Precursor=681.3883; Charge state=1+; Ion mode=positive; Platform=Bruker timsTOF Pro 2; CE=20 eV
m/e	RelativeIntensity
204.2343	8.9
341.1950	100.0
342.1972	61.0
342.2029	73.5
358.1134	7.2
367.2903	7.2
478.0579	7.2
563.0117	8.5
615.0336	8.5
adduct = [2M+H]+
neutral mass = 340.1899
formula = C19H24N4O2
